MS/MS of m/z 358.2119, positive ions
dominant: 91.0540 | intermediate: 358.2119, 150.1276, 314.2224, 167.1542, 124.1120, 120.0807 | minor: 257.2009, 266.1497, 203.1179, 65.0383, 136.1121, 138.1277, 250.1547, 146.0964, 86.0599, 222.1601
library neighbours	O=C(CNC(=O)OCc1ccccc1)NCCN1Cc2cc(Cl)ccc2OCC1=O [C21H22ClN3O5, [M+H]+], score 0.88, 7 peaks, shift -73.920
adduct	[M+H]+
candidate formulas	C20H27N3O3 (-1.7 ppm), C11H29FN7O3P (-2.0 ppm), C14H33Cl2N5O (-4.5 ppm), C13H32N3O6P (+4.9 ppm), C17H28FN3O4 (-4.9 ppm); 21 CHNOPSFCl formulas within 5 ppm
formula	C20H27N3O3
fragments	314.2224 C19H28N3O+; 150.1276 C10H16N+; 91.0540 C7H7+
smiles	O=C(NCC(=O)N1CC(N2CC3CCCC3C2)C1)OCc1ccccc1
instrument	Orbitrap ID-X
collision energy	merged NCE 20/30/60
